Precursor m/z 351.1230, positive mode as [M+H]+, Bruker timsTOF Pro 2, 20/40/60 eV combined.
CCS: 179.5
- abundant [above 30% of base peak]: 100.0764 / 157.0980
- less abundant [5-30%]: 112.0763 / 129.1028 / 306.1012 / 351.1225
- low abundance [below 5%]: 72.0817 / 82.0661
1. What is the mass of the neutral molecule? 350.1146
2. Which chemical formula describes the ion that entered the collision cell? C16H20ClN4O3+
3. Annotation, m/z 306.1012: C15H17ClN3O2+
4. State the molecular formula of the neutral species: C16H19ClN4O3
5. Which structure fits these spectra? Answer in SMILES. CC1OCCN(CCc2nc(-c3cccc(Cl)c3)no2)C1C(N)=O
